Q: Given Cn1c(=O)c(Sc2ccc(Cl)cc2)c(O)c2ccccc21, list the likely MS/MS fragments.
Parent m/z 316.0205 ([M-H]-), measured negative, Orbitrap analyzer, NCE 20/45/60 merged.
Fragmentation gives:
strong (>30%): 205.0194 [C10H7NO2S-] 316.0205 [C16H11ClNO2S-]
medium (5-30%): 144.0448 [C9H6NO-] 172.0396 [C10H6NO2-] 257.9903 258.9984
weak (<5%): 162.0011 [C8H4NOS-] 189.9960 [C9H4NO2S-]
